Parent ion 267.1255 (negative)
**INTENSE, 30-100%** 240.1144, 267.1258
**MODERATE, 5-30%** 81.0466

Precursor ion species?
[M-H]-
Formula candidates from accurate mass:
C15H16N4O (+1.4 ppm), C11H21FO6 (+2.1 ppm), C14H21ClN2O (-5.5 ppm), C9H21ClN4O3 (+9.5 ppm); 18 CHNOPSFCl formulas within 10 ppm
Predicted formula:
C15H16N4O
What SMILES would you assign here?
Cn1cc(C(=O)Nc2ccc(C(C)(C)C#N)cc2)cn1
Which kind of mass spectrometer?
Bruker timsTOF Pro 2
Energy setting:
20 eV
Collision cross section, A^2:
173.4
